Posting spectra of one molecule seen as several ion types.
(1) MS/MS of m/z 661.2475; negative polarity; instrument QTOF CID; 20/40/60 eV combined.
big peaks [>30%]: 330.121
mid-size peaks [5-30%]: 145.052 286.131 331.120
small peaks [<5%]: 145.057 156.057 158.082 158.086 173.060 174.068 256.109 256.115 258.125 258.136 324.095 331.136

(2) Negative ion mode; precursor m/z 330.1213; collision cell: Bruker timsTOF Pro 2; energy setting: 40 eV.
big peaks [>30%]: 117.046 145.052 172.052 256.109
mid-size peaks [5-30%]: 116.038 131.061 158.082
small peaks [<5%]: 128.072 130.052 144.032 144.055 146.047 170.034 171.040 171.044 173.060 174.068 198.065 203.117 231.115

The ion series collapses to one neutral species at 331.1274 from 661.2475 as [2M-H]-; 331.1286 from 330.1213 as [M-H]-.
- What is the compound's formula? C15H17N5O4
- Major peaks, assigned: from the [M-H]- precursor, 158.082 C7H12NO3-; 145.052 C7H5N4-; 130.052 C5H8NO3-; 128.072 C6H10NO2-
- SMILES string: O=C(O)CN(C(=O)c1ccc(-n2cnnn2)cc1)C1CCOCC1
